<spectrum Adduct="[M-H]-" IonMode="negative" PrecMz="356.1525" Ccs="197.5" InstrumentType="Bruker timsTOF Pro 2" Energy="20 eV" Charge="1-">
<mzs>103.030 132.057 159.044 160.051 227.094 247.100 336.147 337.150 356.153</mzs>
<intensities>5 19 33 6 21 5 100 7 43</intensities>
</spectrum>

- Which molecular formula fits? C18H20FN5O2
- What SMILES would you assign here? Cc1noc(C)c1CN1CC(F)CC1CNC(=O)c1ccc(C#N)cn1
